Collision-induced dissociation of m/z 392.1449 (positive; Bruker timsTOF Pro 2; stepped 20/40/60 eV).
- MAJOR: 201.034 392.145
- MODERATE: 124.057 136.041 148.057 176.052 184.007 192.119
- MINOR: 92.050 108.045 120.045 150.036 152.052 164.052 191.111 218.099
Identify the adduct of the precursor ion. [M+H]+
Theoretical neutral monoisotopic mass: 391.1366
Best-matching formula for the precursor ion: C19H23FN3O3S+
Exercise: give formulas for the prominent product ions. 192.119 C12H15FN+, 184.007 C7H6NO3S+, 124.057 C7H7FN+
What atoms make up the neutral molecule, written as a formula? C19H22FN3O3S
Sum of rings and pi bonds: 10
Structure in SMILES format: Cc1[nH]c(C(=O)N2CC3(CCCC3)c3cccc(F)c32)c(C)c1S(N)(=O)=O
